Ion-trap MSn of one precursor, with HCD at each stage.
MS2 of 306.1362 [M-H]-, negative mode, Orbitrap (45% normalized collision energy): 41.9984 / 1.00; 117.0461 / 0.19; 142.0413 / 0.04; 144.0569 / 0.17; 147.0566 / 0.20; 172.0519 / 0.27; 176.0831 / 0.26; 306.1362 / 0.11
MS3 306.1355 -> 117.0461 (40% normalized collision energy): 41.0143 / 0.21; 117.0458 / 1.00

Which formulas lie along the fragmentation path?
C17H16N5O- -(C10H11N3O)-> C7H5N2-
Identify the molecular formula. C17H17N5O
Structure, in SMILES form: Cc1cc(C(=O)NCc2nc3ccccc3[nH]2)nc(C2CC2)n1
